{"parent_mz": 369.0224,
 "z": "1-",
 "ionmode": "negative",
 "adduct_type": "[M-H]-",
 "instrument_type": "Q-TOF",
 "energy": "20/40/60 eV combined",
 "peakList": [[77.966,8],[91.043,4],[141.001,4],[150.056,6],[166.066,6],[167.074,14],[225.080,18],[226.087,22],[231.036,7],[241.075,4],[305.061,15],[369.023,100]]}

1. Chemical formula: C14H14N2O6S2
2. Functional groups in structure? ester; methoxy; aniline nitrogen; sulfonamide; benzene ring
3. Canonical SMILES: COC(=O)c1cccc(NS(=O)(=O)c2ccc(S(N)(=O)=O)cc2)c1
